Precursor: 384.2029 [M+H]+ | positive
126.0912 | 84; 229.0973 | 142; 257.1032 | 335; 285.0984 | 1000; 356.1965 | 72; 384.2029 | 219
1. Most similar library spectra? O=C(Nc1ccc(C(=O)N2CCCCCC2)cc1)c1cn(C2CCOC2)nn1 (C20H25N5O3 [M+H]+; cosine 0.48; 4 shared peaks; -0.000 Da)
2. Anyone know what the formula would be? C20H25N5O3
3. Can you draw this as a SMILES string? CC1CCCN(C(=O)C(Cc2cn(-c3cncc(C(=O)O)c3)nn2)C2CC2)C1
4. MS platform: Orbitrap ID-X
5. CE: NCE 20
